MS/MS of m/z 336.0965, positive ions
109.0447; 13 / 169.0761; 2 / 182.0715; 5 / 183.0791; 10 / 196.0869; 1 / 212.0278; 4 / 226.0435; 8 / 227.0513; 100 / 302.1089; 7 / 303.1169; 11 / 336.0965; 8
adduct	[M+H]+
neutral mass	335.0892
formula	C19H14FN3S
diagnostic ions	109.0447 = fluorobenzyl
rdbe	14
smiles	Cc1cc(-c2cccnc2)c(C#N)c(SCc2cccc(F)c2)n1
instrument	Orbitrap ID-X
collision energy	NCE 45
